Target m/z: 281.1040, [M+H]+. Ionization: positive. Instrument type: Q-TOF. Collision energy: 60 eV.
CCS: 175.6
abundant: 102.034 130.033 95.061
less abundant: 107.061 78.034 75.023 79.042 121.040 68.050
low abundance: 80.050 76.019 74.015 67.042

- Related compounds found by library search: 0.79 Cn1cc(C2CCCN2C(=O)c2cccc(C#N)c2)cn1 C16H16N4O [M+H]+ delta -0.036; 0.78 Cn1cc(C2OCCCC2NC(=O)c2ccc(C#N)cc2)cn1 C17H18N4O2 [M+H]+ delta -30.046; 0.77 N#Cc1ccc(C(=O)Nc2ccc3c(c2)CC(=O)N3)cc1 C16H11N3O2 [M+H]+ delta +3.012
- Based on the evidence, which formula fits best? C15H12N4O2
- Assign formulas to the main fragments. 107.061 C6H7N2+, 102.034 C7H4N+, 95.061 C5H7N2+
- Name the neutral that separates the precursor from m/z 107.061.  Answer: C9H6N2O2
- Count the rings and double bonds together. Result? 12
- Write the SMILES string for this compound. N#Cc1ccc(C(=O)NCC(=O)Nc2cccnc2)cc1
- Name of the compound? 2-[(4-cyanophenyl)formamido]-N-(pyridin-3-yl)acetamide
